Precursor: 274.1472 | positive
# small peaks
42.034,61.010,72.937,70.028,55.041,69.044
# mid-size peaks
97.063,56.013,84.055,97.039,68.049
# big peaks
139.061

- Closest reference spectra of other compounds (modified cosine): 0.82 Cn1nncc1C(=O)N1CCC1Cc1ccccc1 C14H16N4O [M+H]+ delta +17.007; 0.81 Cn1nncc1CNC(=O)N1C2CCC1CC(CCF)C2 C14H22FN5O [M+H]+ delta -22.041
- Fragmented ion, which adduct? [M+H]+
- Suggest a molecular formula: C11H17F2N5O
- Give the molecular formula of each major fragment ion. 139.061 C5H7N4O+, 97.063 C4H7N3+, 56.013 C2H2NO+
- Degrees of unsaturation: 5
- Structural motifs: urea
- What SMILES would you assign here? Cn1nncc1CNC(=O)NC1CCC(F)(F)CC1
- Instrument: Orbitrap ID-X
- CE: NCE 60
